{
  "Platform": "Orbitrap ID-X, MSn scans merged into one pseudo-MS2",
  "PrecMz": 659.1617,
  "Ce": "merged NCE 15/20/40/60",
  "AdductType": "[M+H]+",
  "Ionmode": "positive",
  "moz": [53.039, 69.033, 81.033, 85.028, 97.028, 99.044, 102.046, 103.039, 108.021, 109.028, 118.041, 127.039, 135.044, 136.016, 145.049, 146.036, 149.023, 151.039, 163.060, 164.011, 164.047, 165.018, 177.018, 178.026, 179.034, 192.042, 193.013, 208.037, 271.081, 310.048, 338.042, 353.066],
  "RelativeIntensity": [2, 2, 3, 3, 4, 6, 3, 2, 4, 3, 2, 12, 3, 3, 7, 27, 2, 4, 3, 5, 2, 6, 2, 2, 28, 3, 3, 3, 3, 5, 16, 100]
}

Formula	C31H30O16
Rdbe	17
Class	Coumarin glycosides
Smiles	COc1cc2cc(Oc3ccc4ccc(=O)oc4c3)c(=O)oc2cc1OC1OC(COC(=O)CC(C)(O)CC(=O)O)C(O)C(O)C1O
Name	HY-N8128
